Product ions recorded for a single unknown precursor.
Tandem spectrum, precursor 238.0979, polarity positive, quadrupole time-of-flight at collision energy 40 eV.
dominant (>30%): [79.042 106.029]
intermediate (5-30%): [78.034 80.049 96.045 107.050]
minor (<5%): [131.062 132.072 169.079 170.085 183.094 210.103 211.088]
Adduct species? [M+H]+. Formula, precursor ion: C14H12N3O+. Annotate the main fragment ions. 106.029 C6H4NO+; 79.042 C5H5N+; 78.034 C5H4N+. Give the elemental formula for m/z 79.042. C5H5N+. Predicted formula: C14H11N3O. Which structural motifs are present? amide; nitrile; benzene ring; pyridine. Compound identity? N-[4-(cyanomethyl)phenyl]pyridine-4-carboxamide. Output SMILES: N#CCc1ccc(NC(=O)c2ccncc2)cc1.
